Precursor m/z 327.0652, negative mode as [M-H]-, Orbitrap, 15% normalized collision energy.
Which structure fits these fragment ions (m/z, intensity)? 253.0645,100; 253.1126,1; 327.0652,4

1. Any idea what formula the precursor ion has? C13H15N2O6S-
2. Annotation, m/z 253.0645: C11H13N2O3S-
3. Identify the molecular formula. C13H16N2O6S
4. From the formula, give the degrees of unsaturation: 7
5. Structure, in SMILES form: CC(=O)N1CCCc2cc(S(=O)(=O)NOCC(=O)O)ccc21
